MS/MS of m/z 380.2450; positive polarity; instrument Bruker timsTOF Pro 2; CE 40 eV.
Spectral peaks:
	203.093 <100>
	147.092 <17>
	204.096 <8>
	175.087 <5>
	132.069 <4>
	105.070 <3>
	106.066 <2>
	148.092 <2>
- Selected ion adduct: [M+H]+
- Assign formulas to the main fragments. 203.093 C10H11N4O+, 175.087 C10H11N2O+
- What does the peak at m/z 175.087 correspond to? C10H11N2O+
- Neutral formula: C22H29N5O
- Hydrogen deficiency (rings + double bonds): 11
- What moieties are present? amide, benzene ring, pyrazole
- Report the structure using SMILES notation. CCCCN(C(=O)c1cc(-c2c(C)nn(C)c2C)n[nH]1)C(C)c1ccccc1
